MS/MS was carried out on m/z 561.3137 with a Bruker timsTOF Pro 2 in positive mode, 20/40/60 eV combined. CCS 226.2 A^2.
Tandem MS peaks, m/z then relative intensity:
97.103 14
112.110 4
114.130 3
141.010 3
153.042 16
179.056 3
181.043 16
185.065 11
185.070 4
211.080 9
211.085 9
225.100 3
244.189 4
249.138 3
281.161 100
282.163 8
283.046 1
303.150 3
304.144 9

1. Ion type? [2M+H]+
2. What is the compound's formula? C13H20N4O3
3. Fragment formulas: 225.100 C9H13N4O3+, 153.042 C5H5N4O2+, 97.103 C7H13+
4. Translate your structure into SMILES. C(=O)(OC)c1cn(CC(=O)N2C(C)CCCC2C)nn1
